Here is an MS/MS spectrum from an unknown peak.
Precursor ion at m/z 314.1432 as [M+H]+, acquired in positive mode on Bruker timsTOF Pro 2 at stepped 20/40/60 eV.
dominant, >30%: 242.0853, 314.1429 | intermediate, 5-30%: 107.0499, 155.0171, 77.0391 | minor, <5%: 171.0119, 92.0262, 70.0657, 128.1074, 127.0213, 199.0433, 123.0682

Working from [M+H]+: M = 314.1432 - 1.0073 = 313.1359 Da.
Taking C15H23NO4S from the 31 candidates at 10 ppm (+3.7 ppm error, RDBE 5).
Top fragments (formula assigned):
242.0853 C11H16NO3S+, loss of C4H8O
171.0119 C7H7O3S+, loss of C8H17NO
155.0171 C7H7O2S+, loss of C8H17NO2
107.0499 C7H7O+, loss of C8H17NO3S
77.0391 C6H5+, loss of C9H19NO4S; phenyl
This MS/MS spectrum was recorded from COc1cccc(S(=O)(=O)CCN2CCOCC2(C)C)c1, which has the formula C15H23NO4S.
